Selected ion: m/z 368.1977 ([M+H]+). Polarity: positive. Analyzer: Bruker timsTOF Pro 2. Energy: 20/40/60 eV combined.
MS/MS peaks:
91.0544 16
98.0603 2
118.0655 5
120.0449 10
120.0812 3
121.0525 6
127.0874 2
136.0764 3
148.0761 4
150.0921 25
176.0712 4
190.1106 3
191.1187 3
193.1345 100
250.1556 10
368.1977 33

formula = C21H25N3O3
smiles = COc1ccccc1N1CCN(C(=O)CNC(=O)Cc2ccccc2)CC1
name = N-{2-[4-(2-methoxyphenyl)piperazin-1-yl]-2-oxoethyl}-2-phenylacetamide
